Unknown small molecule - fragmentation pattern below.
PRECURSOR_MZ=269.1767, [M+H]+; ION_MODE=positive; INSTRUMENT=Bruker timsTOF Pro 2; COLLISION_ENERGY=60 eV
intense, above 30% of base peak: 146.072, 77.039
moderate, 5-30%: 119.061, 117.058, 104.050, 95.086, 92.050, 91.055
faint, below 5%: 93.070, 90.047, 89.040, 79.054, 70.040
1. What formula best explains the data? C16H20N4
2. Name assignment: ({bicyclo[3.1.0]hexan-3-yl}methyl)[(4-phenyl-4H-1,2,4-triazol-3-yl)methyl]amine
3. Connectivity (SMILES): c1nnc(CNCC2CC3CC3C2)n1-c1ccccc1
